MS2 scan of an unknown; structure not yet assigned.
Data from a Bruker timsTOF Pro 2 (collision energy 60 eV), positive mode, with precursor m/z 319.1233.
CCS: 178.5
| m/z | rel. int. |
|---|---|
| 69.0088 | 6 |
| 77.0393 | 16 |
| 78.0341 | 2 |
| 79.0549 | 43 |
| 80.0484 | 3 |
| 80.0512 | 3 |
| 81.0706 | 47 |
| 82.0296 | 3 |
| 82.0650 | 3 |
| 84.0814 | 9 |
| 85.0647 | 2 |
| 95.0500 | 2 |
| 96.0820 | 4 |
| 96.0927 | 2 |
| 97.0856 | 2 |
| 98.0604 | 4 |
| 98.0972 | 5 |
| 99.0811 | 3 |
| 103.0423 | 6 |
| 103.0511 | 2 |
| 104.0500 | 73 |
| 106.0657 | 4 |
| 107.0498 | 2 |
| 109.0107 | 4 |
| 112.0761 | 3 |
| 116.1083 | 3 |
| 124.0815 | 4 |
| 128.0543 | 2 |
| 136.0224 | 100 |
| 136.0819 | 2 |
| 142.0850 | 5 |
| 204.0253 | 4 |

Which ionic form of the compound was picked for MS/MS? [M+H]+
Provide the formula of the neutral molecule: C15H18N4O2S
What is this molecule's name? 4-(hydroxymethyl)-N-(3-phenyl-1,2,4-thiadiazol-5-yl)piperidine-1-carboxamide
Structure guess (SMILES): O=C(Nc1nc(-c2ccccc2)ns1)N1CCC(CO)CC1
